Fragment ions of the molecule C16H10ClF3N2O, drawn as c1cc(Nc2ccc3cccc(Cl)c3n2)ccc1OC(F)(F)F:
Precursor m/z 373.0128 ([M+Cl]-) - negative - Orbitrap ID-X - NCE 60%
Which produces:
BEGIN PEAKS
68.9952,0.04 (CF3-)
84.9902,1.00 (CF3O-)
267.0320,0.03 (C15H8ClN2O-)
268.0401,0.58
271.0438,0.04 (C15H9ClFN2-)
337.0351,0.10 (C16H9ClF3N2O-)
END PEAKS
